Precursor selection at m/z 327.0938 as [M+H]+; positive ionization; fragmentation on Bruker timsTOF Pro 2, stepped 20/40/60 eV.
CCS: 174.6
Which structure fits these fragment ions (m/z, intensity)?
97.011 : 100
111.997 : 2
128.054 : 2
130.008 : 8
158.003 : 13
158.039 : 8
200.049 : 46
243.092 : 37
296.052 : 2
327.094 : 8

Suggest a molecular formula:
C13H18N4O2S2
Deduced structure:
CCCn1c(O)nnc1SCC(=O)N(C)Cc1cccs1
